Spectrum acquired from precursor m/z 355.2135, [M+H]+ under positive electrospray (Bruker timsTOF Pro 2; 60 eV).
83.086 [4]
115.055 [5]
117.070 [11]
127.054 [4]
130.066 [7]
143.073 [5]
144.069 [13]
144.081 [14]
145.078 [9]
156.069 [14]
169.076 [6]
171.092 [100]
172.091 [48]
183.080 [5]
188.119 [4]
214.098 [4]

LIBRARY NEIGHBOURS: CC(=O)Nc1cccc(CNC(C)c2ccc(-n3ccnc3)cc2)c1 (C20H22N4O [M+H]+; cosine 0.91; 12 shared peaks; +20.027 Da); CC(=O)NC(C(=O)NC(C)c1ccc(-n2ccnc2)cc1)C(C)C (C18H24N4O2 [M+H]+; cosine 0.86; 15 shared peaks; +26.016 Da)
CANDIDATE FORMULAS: C12H28ClFN8O (+1.0 ppm), C11H28FN8O2P (+1.5 ppm), C20H26N4O2 (+1.8 ppm); 41 CHNOPSFCl formulas within 10 ppm
FORMULA: C20H26N4O2
FRAGMENTS: 171.092 C11H11N2+; 156.069 C10H8N2+; 144.081 C10H10N+
SMILES: CC(NC(=O)CNC(=O)C1CCCCC1)c1ccc(-n2ccnc2)cc1
